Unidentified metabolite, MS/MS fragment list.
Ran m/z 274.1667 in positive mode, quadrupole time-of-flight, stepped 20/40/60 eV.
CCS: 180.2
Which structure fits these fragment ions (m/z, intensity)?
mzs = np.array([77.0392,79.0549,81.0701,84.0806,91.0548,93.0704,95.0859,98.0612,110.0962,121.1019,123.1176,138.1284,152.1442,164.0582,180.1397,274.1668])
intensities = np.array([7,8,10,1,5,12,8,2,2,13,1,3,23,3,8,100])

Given [M+H]+, one obtains M = 274.1667 - 1.0073 = 273.1594 Da.
Against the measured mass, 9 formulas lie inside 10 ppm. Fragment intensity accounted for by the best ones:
C14H19N5O +1.7 ppm, 97%
C11H20FN5O2 -2.5 ppm, 97%
C12H24N3O2P -4.4 ppm, 94%
Coverage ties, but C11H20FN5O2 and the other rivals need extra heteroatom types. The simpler C14H19N5O is right (+1.7 ppm; RDBE 8).
Fragment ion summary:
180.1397 C11H18NO+, loss of C3H2N4
152.1442 C10H18N+, loss of C4H2N4O
121.1019 C9H13+, loss of C5H7N5O
95.0859 C7H11+, loss of C7H9N5O
93.0704 C7H9+, loss of C7H11N5O
81.0701 C6H9+, loss of C8H11N5O
79.0549 C6H7+, loss of C8H13N5O
This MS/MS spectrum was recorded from N#Cc1ncn(CC(=O)NC2CC2C2CCCCC2)n1, which has the formula C14H19N5O.
